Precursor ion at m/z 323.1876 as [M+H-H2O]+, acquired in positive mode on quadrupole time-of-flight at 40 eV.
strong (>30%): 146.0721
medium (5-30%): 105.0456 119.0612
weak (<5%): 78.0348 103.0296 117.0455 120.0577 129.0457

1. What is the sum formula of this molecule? C19H24N4O2
2. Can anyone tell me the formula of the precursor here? C19H23N4O+
3. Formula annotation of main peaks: 146.0721 C8H8N3+; 119.0612 C7H7N2+; 105.0456 C6H5N2+
4. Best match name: 3-(2-methoxyphenyl)-1-[4-(2-methylpyrimidin-4-yl)piperazin-1-yl]propan-1-one
5. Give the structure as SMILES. c1(N2CCN(C(=O)CCc3ccccc3OC)CC2)ccnc(C)n1
